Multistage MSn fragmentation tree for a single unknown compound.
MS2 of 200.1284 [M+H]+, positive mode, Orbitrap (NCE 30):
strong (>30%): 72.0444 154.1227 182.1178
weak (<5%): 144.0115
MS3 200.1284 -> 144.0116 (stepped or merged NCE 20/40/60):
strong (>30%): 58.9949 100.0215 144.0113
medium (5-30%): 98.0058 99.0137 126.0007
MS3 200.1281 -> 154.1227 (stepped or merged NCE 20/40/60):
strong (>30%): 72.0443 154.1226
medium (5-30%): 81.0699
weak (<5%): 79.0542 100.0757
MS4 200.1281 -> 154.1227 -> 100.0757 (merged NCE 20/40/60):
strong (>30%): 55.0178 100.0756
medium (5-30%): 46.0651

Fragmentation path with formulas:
C10H18NO3+ -(CH2O2)-> C9H16NO+ -(C4H6)-> C5H10NO+
{"formula": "C10H17NO3", "smiles": "CN(C)C(=O)C1CCC(C(=O)O)CC1", "name": "4-(dimethylcarbamoyl)cyclohexane-1-carboxylic acid"}
